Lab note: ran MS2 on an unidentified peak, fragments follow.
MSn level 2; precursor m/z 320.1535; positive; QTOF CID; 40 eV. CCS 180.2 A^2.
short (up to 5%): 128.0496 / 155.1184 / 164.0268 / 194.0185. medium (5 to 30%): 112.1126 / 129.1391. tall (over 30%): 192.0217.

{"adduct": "[M+H]+", "formula": "C17H22ClN3O", "smiles": "c1cc(Cl)cc2c(C(=O)NCC3(C)CCCNC3)c(C)[nH]c12"}
